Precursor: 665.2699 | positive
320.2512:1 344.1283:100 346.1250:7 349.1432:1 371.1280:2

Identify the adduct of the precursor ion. [2M+Na]+
Give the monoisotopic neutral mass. 321.1399
Based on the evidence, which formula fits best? C17H23NO3S
MS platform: Bruker timsTOF Pro 2
CE: 20 eV
Collision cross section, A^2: 261.3
